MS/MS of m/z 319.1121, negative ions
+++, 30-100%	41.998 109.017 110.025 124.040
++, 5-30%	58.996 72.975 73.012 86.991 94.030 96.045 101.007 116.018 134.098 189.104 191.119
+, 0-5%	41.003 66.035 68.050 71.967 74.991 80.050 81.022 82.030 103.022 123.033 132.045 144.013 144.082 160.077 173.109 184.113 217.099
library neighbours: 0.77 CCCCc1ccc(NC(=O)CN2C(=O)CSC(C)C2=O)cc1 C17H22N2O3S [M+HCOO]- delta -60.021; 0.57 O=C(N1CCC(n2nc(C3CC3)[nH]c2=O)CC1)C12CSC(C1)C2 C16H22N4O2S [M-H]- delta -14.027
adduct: [M-H]-
formula: C16H20N2O3S
diagnostic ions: 41.998 = cyanate
groups: amide, imide, thioether, benzene ring
smiles: Cc1cc(C)c(NC(=O)CN2C(=O)CSC(C)C2=O)c(C)c1
instrument: Orbitrap ID-X
collision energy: 60% (normalized)
